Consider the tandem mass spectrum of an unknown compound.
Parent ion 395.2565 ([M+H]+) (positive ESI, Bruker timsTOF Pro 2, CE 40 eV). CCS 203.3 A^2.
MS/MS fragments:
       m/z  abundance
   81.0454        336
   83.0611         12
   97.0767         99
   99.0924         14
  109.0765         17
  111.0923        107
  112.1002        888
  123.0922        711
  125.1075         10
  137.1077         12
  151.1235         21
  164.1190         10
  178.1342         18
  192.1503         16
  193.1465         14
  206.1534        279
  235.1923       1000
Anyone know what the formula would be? C22H30N6O. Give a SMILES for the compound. Cc1ccc(-c2noc(C(C)N3CCN(Cc4ccn(C(C)C)n4)CC3)n2)cc1.
